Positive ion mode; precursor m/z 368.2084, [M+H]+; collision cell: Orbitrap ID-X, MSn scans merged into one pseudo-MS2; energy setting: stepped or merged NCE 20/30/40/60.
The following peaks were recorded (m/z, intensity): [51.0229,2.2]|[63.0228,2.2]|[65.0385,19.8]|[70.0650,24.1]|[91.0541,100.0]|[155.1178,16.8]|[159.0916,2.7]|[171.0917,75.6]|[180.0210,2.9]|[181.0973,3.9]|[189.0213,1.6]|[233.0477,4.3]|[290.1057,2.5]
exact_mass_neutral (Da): 367.2008
Which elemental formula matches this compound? C20H25N5O2
Compound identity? N1-[(1-benzyl-1H-pyrazol-4-yl)methyl]-N2-cyclopropylpyrrolidine-1,2-dicarboxamide
2D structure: C1CCC(C(=O)NC2CC2)N1C(=O)NCc1cnn(Cc2ccccc2)c1
